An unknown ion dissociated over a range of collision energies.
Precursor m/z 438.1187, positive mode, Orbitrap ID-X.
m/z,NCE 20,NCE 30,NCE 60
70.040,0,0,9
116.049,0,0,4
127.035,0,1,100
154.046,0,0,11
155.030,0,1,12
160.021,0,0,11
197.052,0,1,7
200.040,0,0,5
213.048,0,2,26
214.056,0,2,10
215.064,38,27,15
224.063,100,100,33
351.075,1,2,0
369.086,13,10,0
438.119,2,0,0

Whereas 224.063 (C10H8F2N3O+) is the most intense fragment under gentle conditions, 127.035 (C7H5F2+) prevails under harsh ones.
adduct	[M+H]+
fragments	369.086 C20H15F2N2OS+, 224.063 C10H8F2N3O+, 215.064 C12H11N2S+, 213.048 C12H9N2S+, 160.021 C9H6NS+, 155.030 C8H5F2O+, 127.035 C7H5F2+
formula	C22H17F2N5OS
class	Benzenoids > Benzene and substituted derivatives > Phenylpropanes
smiles	C(n1cncn1)C(O)(c1cc(F)ccc1F)C(C)c1nc(-c2ccc(C#N)cc2)cs1
name	Isavuconazole
